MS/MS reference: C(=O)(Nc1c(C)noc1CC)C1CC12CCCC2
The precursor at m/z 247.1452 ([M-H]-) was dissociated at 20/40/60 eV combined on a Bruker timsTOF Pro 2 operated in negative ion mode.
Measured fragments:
124.042 (42), 125.072 (494), 137.034 (62), 149.097 (37), 151.052 (45), 151.114 (94), 152.059 (106), 162.045 (49), 201.136 (37), 206.121 (37), 247.145 (999)
